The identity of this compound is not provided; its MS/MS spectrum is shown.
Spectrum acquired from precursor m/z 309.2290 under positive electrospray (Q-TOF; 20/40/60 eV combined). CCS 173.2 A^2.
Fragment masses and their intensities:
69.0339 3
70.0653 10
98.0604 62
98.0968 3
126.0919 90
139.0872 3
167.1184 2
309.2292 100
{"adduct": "[M+H]+", "formula": "C16H28N4O2", "smiles": "CN1CCN(C2CCN(CCCN3CCCC3=O)CC2)C1=O"}
